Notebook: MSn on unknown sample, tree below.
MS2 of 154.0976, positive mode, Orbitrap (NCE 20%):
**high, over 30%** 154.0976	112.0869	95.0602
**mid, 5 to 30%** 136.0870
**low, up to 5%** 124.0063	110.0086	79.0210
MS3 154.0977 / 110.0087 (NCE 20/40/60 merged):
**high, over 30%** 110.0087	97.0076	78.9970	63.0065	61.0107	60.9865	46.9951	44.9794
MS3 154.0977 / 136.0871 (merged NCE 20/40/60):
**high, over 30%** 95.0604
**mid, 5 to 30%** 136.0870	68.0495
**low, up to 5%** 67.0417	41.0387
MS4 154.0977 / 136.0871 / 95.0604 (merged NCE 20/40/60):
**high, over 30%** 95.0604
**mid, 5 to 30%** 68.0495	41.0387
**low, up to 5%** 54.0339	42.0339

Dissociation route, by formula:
C7H12N3O+, minus H2O gives C7H10N3+, minus C2H3N gives C5H7N2+
Adduct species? [M+H]+
Formula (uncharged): C7H11N3O
Chemical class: Carboxylic acids and derivatives / Carboxylic acid derivatives
Proposed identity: N-Acetylhistamine
Give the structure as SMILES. c1(CCNC(C)=O)cnc[nH]1
